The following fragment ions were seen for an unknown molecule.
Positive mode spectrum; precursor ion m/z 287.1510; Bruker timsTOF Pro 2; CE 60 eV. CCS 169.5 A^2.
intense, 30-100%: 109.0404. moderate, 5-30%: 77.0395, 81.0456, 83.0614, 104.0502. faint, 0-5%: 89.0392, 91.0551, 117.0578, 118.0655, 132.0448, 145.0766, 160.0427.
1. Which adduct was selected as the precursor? [M+H]+
2. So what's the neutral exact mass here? 286.1430
3. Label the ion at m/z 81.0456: C4H5N2+
4. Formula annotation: C15H18N4O2
5. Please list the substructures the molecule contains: amide; benzene ring; imidazole
6. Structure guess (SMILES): CCNC(=O)c1ccc(C)c(NC(=O)c2cncn2C)c1
